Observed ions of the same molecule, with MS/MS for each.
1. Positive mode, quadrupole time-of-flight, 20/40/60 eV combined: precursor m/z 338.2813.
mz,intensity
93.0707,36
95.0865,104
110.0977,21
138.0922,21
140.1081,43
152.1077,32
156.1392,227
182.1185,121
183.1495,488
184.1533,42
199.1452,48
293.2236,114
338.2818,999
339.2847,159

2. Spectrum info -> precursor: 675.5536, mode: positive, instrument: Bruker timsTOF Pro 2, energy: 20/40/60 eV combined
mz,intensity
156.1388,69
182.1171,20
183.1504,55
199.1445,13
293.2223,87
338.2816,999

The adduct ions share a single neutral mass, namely 337.2740 from 338.2813 as [M+H]+, 337.2732 from 675.5536 as [2M+H]+.
Write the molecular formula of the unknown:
C19H35N3O2
Main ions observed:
from the [M+H]+ precursor, 293.2236 C17H29N2O2+; 183.1495 C10H19N2O+; 182.1185 C10H16NO2+; 156.1392 C9H18NO+; 95.0865 C7H11+
Q: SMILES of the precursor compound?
CN(C)CC1CCC(NC(=O)N2CCC3(CCOCC3)CC2)CC1
